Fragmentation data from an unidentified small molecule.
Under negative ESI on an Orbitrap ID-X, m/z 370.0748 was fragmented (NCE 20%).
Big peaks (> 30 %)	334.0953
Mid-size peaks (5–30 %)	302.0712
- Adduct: [M+Cl]-
- From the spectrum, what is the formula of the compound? C14H17N5O3S
- Canonical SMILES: COC(=O)C(CCSC)NC(=O)c1cccc(-n2cnnn2)c1
